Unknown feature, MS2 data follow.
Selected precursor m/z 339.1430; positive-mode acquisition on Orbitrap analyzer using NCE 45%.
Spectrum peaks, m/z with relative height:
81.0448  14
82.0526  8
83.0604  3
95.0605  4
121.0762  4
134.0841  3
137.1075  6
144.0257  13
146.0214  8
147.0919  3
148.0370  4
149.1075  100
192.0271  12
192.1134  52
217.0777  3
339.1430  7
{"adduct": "[M+H]+", "formula": "C16H17F3N4O", "groups": "amide, pyridine, piperidine, imidazole, trifluoromethyl", "smiles": "O=C(c1ncccc1C(F)(F)F)N1CCC(Cc2ncc[nH]2)CC1"}
